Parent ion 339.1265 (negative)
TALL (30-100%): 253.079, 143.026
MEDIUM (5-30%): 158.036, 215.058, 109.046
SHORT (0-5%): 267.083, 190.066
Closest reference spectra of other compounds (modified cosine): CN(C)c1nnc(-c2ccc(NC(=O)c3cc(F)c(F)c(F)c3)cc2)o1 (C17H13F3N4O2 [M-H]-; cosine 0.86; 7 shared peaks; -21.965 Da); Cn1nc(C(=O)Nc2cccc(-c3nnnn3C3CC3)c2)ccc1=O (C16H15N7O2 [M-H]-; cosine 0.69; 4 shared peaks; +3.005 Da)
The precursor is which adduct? [M-H]-
Which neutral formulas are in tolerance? C18H17FN4O2 (+0.7 ppm), C12H22ClF5N2O (-0.9 ppm), C13H20N6O3S (+5.9 ppm), C14H23ClF2N2O3 (-8.1 ppm); 60 CHNOPSFCl formulas within 10 ppm
Assigned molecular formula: C18H17FN4O2
Connectivity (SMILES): c1cc(-c2nnc(N(C)C)o2)ccc1NC(=O)c1ccc(C)c(F)c1
MS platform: Bruker timsTOF Pro 2
Energy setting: 40 eV
CCS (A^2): 189.7
